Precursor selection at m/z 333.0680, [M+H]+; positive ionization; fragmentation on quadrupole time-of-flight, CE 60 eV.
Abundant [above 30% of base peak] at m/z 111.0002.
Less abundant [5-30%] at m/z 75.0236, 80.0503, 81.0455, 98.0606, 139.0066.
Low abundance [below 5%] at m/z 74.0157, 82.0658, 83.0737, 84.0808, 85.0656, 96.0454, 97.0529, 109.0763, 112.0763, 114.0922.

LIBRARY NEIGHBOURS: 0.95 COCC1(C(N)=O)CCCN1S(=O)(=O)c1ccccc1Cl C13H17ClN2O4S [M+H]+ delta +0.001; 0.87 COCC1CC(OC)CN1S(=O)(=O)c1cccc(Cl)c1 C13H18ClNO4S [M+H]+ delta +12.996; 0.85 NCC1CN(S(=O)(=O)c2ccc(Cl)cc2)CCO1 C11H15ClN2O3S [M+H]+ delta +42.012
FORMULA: C13H17ClN2O4S
SMILES: COCC1(C(N)=O)CCCN1S(=O)(=O)c1ccc(Cl)cc1
